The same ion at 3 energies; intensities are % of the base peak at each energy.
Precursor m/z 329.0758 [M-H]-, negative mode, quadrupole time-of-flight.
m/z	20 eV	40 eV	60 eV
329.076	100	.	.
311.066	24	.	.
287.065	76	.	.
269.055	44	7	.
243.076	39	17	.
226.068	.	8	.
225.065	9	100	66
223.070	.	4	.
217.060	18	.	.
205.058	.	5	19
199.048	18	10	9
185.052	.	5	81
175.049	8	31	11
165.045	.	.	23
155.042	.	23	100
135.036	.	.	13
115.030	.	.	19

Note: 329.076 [C14H12F3N2O4-] is the top peak at low CE, replaced by 155.042 [C7H5F2N2-] once the energy is high.
Fragments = 311.066 C14H10F3N2O3-, 287.065 C12H10F3N2O3-, 269.055 C12H8F3N2O2-, 243.076 C11H10F3N2O-, 225.065 C11H8F3N2-, 217.060 C9H8F3N2O-, 205.058 C11H7F2N2-, 199.048 C9H6F3N2-
Formula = C14H13F3N2O4
Name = rac-(1R,2R)-2-{[2-acetamido-5-(trifluoromethyl)phenyl]carbamoyl}cyclopropane-1-carboxylic acid
Smiles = CC(=O)Nc1ccc(C(F)(F)F)cc1NC(=O)C1CC1C(=O)O
